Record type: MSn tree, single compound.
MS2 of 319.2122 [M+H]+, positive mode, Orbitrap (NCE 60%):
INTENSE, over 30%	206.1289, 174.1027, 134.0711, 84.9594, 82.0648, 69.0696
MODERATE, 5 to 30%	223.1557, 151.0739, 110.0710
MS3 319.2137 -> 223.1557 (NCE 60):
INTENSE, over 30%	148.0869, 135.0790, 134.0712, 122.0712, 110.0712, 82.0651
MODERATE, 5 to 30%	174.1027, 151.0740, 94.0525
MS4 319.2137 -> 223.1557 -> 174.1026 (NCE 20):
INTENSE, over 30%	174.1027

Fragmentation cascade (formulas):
C17H27N4O2+ -(C6H8O)-> C11H19N4O+ -(CH7NO)-> C10H12N3+
1. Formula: C17H26N4O2
2. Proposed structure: COC1CC(CNC(=O)C2CCCC2)N(c2cc(C)ncn2)C1
